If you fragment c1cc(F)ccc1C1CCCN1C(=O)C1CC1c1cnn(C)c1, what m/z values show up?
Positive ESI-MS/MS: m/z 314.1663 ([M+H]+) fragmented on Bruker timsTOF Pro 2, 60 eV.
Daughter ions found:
109.045 100 C7H6F+
121.076 24 C7H9N2+
94.065 22 C6H8N+
80.050 20 C5H6N+
134.052 19 C9H7F+
128.062 11
105.045 11
129.071 10
